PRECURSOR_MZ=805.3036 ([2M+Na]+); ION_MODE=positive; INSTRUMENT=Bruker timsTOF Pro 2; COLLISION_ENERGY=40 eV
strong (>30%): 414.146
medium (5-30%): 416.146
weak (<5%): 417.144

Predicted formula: C19H25N3O4S.
